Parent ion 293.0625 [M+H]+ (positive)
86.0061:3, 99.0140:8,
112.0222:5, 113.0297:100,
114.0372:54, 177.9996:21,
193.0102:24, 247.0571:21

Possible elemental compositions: C10H16N2O4S2 (+0.3 ppm), C18H12O2S (-2.0 ppm), C16H6F2N4 (-2.8 ppm); 65 CHNOPSFCl formulas within 10 ppm. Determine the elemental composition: C10H16N2O4S2. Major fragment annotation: 193.0102 C5H9N2O2S2+, 114.0372 C5H8NS+, 113.0297 C5H7NS+. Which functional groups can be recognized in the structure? carboxylic acid, sulfonamide, thiazole. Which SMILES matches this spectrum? CCc1ncc(S(=O)(=O)NC(C(=O)O)C(C)C)s1. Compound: (2S)-2-(2-ethyl-1,3-thiazole-5-sulfonamido)-3-methylbutanoic acid. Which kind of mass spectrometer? Bruker timsTOF Pro 2. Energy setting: 40 eV. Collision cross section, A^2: 164.3.
